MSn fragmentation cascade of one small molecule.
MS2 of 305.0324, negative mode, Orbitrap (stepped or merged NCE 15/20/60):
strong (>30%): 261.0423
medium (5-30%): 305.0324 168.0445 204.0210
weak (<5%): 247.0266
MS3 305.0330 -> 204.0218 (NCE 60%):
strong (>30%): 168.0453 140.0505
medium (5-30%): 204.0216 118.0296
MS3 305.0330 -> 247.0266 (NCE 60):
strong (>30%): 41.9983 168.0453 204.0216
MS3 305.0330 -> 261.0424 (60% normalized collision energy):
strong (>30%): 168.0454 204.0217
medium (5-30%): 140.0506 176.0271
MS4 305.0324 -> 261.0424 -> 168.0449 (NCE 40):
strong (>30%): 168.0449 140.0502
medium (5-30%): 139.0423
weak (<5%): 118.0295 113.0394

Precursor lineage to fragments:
C14H10ClN2O4- -(C3H3NO3)-> C11H7ClNO-
C14H10ClN2O4- -(C2H2O2)-> C12H8ClN2O2-
C14H10ClN2O4- -(CO2)-> C13H10ClN2O2- -(C2H4ClNO)-> C11H6NO-
ADDUCT: [M-H]-
FORMULA: C14H11ClN2O4
CLASS: Organic acids and derivatives > Carboxylic acids and derivatives > Amino acids, peptides, and analogues
SMILES: O=C(O)CNC(=O)c1ncc(-c2cccc(Cl)c2)cc1O
NAME: Vadadustat
